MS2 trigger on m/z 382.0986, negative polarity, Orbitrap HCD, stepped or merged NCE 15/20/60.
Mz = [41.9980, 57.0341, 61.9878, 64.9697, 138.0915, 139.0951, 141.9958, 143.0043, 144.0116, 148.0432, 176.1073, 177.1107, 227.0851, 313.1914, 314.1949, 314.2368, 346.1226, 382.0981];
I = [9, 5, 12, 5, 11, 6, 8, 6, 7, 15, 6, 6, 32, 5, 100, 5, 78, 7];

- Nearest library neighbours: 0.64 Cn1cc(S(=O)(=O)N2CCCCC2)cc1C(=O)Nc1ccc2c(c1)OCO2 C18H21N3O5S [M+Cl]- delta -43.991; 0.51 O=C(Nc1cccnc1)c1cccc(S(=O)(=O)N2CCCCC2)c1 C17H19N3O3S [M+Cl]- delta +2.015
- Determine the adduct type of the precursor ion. [M+Cl]-
- Neutral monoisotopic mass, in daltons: 347.1304
- Possible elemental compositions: C10H24ClFN5O3P (+0.8 ppm), C9H20ClF2N7O3 (+2.2 ppm), C17H21N3O3S (-3.4 ppm), C15H20F3N3OS (+3.7 ppm); 36 CHNOPSFCl formulas within 5 ppm
- What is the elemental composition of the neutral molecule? C17H21N3O3S
- Identify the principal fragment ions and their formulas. 346.1226 C17H20N3O3S-, 148.0432 C5H10NO2S-, 41.9980 CNO-
- Which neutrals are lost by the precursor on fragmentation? ClH (hydrogen chloride) to 346.1226
- how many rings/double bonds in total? 9
- Molecular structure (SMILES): Cn1cc(S(=O)(=O)N2CCCCC2)cc1C(=O)Nc1ccccc1
- Assigned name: 1-METHYL-N-PHENYL-4-(PIPERIDINE-1-SULFONYL)-1H-PYRROLE-2-CARBOXAMIDE
